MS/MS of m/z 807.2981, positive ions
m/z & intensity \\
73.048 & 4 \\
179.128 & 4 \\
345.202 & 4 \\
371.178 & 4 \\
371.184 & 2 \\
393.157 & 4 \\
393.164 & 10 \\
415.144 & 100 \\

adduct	[2M+Na]+
neutral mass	392.1548
formula	C20H22F2N2O4
smiles	COCC1CN(C(=O)NCc2ccc(Oc3ccccc3F)c(F)c2)CCO1
name	N-{[3-fluoro-4-(2-fluorophenoxy)phenyl]methyl}-2-(methoxymethyl)morpholine-4-carboxamide
instrument	Bruker timsTOF Pro 2
collision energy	stepped 20/40/60 eV
ccs	262.0
